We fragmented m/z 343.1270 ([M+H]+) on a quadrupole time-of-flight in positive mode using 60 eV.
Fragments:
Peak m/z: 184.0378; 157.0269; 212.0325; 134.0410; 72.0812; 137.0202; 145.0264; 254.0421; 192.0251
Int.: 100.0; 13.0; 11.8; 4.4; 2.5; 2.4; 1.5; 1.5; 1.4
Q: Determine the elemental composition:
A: C16H17F3N2O3
Q: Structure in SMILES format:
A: Cc1oc(-c2cccc(C(F)(F)F)c2)nc1C(=O)N(C)C(C)CO
